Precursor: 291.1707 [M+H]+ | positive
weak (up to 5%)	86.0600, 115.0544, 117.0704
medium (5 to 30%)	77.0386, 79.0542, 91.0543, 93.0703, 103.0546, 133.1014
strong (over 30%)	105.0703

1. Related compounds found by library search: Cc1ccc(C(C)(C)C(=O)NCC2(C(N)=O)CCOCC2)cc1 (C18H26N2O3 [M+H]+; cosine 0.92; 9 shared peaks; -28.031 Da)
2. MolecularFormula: C16H22N2O3
3. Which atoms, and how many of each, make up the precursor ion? C16H23N2O3+
4. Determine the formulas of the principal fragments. 133.1014 C10H13+, 93.0703 C7H9+, 79.0542 C6H7+
5. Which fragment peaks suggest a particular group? 77.0386 = phenyl
6. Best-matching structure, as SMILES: Cc1ccc(C(C)(C)C(=O)N2CCOC(C(N)=O)C2)cc1
7. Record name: 4-[2-methyl-2-(4-methylphenyl)propanoyl]morpholine-2-carboxamide
8. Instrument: Bruker timsTOF Pro 2
9. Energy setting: 60 eV
10. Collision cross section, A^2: 164.2
